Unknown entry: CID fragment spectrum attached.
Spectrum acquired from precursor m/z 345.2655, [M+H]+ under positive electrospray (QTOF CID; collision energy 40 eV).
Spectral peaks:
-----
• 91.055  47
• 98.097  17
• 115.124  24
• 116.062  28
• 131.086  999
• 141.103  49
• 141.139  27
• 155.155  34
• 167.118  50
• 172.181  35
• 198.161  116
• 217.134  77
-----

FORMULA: C20H32N4O
SMILES: C(NC(=O)NCCN1CCN(C)C(C)(C)C1)c1ccc(C2CC2)cc1
